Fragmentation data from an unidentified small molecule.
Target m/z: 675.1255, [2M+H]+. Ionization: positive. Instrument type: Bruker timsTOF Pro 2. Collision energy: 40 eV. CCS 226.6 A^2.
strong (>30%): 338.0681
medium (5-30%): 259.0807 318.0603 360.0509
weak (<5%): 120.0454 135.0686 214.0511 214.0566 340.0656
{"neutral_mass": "337.0596", "formula": "C13H14F3NO4S", "rdbe": "6", "groups": "amide, sulfone, benzene ring, trifluoromethyl", "smiles": "CS(=O)(=O)c1ccc2c(c1)N(C(=O)CCC(F)(F)F)CCO2"}
